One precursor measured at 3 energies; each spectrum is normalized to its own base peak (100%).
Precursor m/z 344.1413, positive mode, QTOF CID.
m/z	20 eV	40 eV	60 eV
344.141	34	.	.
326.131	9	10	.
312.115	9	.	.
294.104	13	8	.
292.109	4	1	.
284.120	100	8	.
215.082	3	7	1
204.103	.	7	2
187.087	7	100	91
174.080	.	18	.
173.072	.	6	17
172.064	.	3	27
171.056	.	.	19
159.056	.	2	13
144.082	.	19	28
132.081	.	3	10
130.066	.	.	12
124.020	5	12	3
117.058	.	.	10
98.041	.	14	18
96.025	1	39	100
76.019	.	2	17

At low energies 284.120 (C16H15FN3O+) dominates the spectrum; 96.025 (C5H3FN+) does so at high energies.
Question: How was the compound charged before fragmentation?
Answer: [M+H]+
Question: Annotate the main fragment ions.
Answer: 294.104 C17H13FN3O+, 284.120 C16H15FN3O+, 124.020 C6H3FNO+, 98.041 C5H5FN+, 96.025 C5H3FN+
Question: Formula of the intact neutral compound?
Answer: C18H18FN3O3
Question: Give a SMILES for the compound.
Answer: COCC(=O)N1CCCc2ccc(NC(=O)c3ncccc3F)cc21
